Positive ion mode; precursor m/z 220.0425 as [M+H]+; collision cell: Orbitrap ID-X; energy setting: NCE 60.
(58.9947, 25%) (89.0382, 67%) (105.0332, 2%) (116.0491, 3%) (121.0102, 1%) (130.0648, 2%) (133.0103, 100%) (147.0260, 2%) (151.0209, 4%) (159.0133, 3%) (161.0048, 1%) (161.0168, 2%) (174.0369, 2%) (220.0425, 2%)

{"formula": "C11H9NO2S", "precursor_ion": "C11H10NO2S+", "fragments": "159.0133 C9H5NS+", "smiles": "Cc1nc(C(=O)O)c(-c2ccccc2)s1"}
